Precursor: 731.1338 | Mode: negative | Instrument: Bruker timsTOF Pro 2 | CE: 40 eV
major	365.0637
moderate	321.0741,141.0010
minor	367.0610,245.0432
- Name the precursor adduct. [2M-H]-
- Monoisotopic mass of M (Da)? 366.0708
- From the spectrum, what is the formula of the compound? C16H18N2O4S2
- Fragment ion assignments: 365.0637 C16H17N2O4S2-; 141.0010 C6H5O2S-
- Anyone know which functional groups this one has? carboxylic acid; tertiary amine; sulfonamide; benzene ring; piperazine; thiophene
- Which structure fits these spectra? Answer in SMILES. O=C(O)c1ccc(S(=O)(=O)N2CCN(Cc3cccs3)CC2)cc1
